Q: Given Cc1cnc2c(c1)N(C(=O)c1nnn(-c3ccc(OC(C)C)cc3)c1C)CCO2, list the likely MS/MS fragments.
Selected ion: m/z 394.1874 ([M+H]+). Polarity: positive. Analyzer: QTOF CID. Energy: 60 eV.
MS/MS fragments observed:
91.0552 | 27
93.0345 | 10
109.0532 | 6
116.0504 | 3
117.0584 | 26
118.0657 | 38
128.0502 | 7
134.0609 | 36
146.0610 | 100
151.0877 | 5
174.0562 | 58
